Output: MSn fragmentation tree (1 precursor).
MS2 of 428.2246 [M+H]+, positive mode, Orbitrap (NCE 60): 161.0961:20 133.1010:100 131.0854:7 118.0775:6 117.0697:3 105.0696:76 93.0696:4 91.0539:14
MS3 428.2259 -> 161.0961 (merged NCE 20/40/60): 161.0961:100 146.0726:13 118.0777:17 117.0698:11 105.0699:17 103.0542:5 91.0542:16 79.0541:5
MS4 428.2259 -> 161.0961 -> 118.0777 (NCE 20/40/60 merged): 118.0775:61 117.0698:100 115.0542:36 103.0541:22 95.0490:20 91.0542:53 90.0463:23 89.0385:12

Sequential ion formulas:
C25H34NO3S+ -(C14H21NO2S)-> C11H13O+ -(C2H3O)-> C9H10+
FORMULA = C25H33NO3S
SMILES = CC(C)c1ccc(CN(C(=O)c2ccc(C(C)(C)C)cc2)C2CCS(=O)(=O)C2)cc1
NAME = 4-tert-butyl-N-(1,1-dioxidotetrahydrothiophen-3-yl)-N-[4-(propan-2-yl)benzyl]benzamide
